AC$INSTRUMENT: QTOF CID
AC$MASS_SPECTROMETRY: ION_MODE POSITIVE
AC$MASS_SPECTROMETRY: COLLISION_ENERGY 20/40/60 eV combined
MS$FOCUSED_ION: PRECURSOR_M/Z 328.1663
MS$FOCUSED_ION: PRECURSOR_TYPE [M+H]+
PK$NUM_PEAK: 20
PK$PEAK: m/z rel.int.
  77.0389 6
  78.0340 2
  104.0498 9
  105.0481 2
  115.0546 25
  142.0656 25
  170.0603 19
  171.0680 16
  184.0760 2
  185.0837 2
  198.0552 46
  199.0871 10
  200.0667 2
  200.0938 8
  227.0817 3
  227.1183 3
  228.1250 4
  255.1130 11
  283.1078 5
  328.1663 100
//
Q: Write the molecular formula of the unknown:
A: C18H21N3O3
Q: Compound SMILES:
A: CCNC(=O)CN(CC)C(=O)c1ccnc(Oc2ccccc2)c1
